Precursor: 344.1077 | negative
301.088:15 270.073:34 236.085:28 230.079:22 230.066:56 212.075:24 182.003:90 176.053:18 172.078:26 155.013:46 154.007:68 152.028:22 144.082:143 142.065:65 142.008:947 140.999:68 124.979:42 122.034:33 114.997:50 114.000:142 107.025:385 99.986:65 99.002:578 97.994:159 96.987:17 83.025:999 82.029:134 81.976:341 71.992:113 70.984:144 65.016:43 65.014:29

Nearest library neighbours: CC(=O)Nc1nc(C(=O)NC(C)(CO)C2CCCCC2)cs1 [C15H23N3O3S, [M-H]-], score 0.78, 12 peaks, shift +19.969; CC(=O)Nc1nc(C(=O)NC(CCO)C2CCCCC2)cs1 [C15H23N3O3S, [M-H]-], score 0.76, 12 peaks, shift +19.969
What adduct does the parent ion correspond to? [M-H]-
Candidate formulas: C17H19N3O3S (+0.8 ppm), C10H25ClN5O2PS (-1.5 ppm), C10H19F3N5O3P (-8.1 ppm), C9H20FN5O6S (+9.1 ppm); 71 CHNOPSFCl formulas within 10 ppm
Neutral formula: C17H19N3O3S
Formula, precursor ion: C17H18N3O3S-
What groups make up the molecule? amide; alcohol; benzene ring; pyrrolidine; thiazole
Structure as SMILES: CC(=O)Nc1nc(C(=O)N2CCC(CO)(c3ccccc3)C2)cs1
Instrument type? Bruker timsTOF Pro 2
Collision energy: 60 eV
CCS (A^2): 182.5
